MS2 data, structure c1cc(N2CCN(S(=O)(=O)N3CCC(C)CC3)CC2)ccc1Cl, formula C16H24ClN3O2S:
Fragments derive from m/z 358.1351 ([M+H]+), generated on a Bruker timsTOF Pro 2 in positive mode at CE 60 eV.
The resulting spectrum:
S (30-100%): [154.043]
M (5-30%): [118.066 / 119.073 / 139.019]
W (0-5%): [138.011]
CCS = 182.2
